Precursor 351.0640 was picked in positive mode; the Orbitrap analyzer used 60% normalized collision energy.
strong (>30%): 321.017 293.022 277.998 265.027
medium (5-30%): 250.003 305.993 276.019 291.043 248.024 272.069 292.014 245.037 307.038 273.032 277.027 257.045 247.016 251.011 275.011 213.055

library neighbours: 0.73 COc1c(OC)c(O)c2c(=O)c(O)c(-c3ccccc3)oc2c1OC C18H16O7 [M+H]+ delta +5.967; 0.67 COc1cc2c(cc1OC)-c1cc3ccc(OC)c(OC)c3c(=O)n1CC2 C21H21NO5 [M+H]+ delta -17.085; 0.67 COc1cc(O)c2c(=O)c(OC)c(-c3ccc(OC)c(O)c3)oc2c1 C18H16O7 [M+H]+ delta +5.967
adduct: [M+H]+
formula: C17H15ClO6
fragments: 321.017 C15H10ClO6+, 293.022 C14H10ClO5+, 291.043 C15H12ClO4+, 277.998 C13H7ClO5+, 276.019 C14H9ClO4+, 265.027 C13H10ClO4+, 250.003 C12H7ClO4+, 248.024 C13H9ClO3+
np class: Polyketides > Aromatic polyketides > Griseofulvins
groups: ketone; methoxy; benzene ring; aryl chloride
smiles: COC1=CC(=O)C=C(C)C12Oc1c(Cl)c(OC)cc(OC)c1C2=O
name: Dehydrogriseofulvin
reported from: Penicillium concentricum
